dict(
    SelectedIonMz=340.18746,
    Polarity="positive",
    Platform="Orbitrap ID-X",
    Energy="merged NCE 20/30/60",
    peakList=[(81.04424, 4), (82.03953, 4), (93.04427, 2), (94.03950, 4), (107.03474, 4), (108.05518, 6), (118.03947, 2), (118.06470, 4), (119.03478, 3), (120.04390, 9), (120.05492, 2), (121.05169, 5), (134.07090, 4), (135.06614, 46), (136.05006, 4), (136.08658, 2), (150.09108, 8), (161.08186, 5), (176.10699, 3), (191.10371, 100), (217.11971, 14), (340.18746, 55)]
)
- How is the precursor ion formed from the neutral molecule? [M+H]+
- Neutral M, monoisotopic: 339.1808
- Write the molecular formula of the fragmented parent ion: C17H22N7O+
- Assign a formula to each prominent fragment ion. 217.11971 C10H13N6+; 191.10371 C8H11N6+; 150.09108 C9H12NO+; 120.04390 C7H6NO+; 118.06470 C8H8N+; 81.04424 C4H5N2+
- Looking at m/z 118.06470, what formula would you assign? C8H8N+
- Identify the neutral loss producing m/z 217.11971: C7H9NO
- State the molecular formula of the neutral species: C17H21N7O
- Calculate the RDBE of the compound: 11
- Anyone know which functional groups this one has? methoxy, aniline nitrogen, benzene ring, piperazine, pyrimidine
- Which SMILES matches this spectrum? CCn1nnc2c(N3CCN(c4ccccc4OC)CC3)ncnc21
